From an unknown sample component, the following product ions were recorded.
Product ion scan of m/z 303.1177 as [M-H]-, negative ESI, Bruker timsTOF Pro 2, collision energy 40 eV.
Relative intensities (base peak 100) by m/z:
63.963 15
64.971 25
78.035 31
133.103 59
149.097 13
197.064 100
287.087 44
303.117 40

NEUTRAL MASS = 304.1245
PRECURSOR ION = C16H19N2O2S-
FRAGMENTS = 287.087 C15H15N2O2S-, 197.064 C10H13O2S-, 133.103 C10H13-
FORMULA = C16H20N2O2S
RDBE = 8
GROUPS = sulfonamide, benzene ring, pyridine
SMILES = CC(C)(C)c1ccc(S(=O)(=O)NCc2ccncc2)cc1
